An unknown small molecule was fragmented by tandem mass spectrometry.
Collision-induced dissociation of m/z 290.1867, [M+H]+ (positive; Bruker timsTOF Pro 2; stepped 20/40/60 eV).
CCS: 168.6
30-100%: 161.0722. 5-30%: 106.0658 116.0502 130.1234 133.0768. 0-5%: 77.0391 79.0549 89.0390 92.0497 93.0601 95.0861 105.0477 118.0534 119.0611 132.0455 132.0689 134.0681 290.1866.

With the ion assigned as [M+H]+, the free molecule has mass 290.1867 - 1.0073 = 289.1794.
We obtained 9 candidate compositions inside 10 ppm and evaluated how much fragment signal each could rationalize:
C16H23N3O2 +1.4 ppm, 97%
C11H24ClN7 +4.3 ppm, 63%
C9H20FN9O +6.7 ppm, 21%
C11H24ClN7 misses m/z 130.1234; C16H23N3O2 gets it as C7H16NO+.
Scoring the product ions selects C16H23N3O2 (mass error +1.4 ppm, RDBE 7).
Key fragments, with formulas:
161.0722 C9H9N2O+, loss of C7H15NO
133.0768 C8H9N2+, loss of C8H15NO2
130.1234 C7H16NO+, loss of C9H8N2O
119.0611 C7H7N2+, loss of C9H17NO2
118.0534 C7H6N2+, loss of C9H18NO2
These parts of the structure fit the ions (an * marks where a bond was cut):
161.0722 *Cc1c[nH]nc1-c1ccc(C)o1
130.1234 *NCC1(CO)CCCC1
With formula C16H23N3O2, the structure that explains the spectrum is Cc1ccc(-c2n[nH]cc2CNCC2(CO)CCCC2)o1.
